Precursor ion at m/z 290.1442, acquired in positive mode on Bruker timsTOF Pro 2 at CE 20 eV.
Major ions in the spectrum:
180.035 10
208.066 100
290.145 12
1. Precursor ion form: [M+H]+
2. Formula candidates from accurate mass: C14H19N5S (+2.8 ppm), C13H21ClFN3O (+4.2 ppm), C8H21F2N5O2S (-5.1 ppm), C6H15F4N9 (-6.0 ppm), C13H23NO4S (+7.4 ppm); 18 CHNOPSFCl formulas within 10 ppm
3. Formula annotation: C14H19N5S
4. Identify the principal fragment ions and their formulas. 208.066 C8H10N5S+, 180.035 C6H6N5S+
5. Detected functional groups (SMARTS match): thioether
6. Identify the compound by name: 2-{4-ethyl-5-[(3-methylcyclopentyl)sulfanyl]-4H-1,2,4-triazol-3-yl}pyrazine
7. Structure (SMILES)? CCn1c(SC2CCC(C)C2)nnc1-c1cnccn1
